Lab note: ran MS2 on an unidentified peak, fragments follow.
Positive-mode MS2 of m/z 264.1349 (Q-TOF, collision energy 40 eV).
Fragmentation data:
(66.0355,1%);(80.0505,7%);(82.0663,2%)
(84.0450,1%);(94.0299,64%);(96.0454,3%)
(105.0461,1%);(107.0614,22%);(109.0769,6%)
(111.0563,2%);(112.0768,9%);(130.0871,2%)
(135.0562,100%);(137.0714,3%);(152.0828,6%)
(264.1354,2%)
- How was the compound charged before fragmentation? [M+H]+
- Exact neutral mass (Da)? 263.1270
- Which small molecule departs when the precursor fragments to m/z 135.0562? C6H11NO2
- What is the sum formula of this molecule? C13H17N3O3
- Best-matching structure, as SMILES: Cc1ncc(C(=O)NC2CCC(C(=O)O)C2)c(C)n1
